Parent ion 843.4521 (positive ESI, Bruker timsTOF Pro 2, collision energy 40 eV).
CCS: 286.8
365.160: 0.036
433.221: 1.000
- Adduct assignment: [2M+Na]+
- Neutral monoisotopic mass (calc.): 410.2318
- Based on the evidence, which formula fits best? C23H30N4O3
- Assign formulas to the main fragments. 433.221 C23H30N4NaO3+; 365.160 C20H21N4O3+
- Ring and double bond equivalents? 11
- Which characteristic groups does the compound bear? amide; urea; benzene ring; pyridine
- Can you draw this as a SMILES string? Cc1cc(C)c(NC(=O)CNC(=O)NCc2cccnc2OC2CCCC2)c(C)c1
